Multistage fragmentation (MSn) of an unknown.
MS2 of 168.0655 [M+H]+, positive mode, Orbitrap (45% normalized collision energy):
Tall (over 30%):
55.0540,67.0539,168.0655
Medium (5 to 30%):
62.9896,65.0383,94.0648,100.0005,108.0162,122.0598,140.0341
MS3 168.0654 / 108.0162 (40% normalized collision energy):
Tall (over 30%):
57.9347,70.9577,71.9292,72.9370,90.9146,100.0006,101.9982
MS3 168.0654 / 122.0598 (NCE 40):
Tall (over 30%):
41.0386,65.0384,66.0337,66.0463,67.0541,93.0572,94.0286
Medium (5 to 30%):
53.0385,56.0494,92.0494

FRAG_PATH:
C8H10NO3+, minus CH2O2 gives C7H8NO+
Give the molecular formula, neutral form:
C8H9NO3
Suggested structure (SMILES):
O=C(O)c1coc(C2CCC2)n1
